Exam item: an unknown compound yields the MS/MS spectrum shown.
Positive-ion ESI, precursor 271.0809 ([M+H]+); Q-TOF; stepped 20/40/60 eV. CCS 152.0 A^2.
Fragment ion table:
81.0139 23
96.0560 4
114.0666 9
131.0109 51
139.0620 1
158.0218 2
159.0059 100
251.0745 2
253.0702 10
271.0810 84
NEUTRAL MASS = 270.0728
PRECURSOR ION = C11H10F3N4O+
NEUTRAL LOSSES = H2O (water) to 253.0702
FORMULA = C11H9F3N4O
RDBE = 8
SMILES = Cc1nnc(NC(=O)c2c(F)ccc(F)c2F)n1C
